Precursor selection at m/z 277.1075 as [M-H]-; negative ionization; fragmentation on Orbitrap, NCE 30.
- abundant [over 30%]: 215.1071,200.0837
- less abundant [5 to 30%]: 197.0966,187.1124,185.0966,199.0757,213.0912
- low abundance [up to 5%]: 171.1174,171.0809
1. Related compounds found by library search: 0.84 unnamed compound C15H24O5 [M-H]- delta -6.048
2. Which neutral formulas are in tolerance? C9H19N4O4P (+1.4 ppm), C13H20F2O2S (-1.5 ppm), C9H11FN10 (-1.6 ppm), C15H18O5 (-2.3 ppm), C10H18F4O4 (+2.4 ppm); 11 CHNOPSFCl formulas within 5 ppm
3. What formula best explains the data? C15H18O5
4. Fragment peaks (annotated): 215.1071 C14H15O2-; 200.0837 C13H12O2-; 197.0966 C14H13O-; 187.1124 C13H15O-; 185.0966 C13H13O-
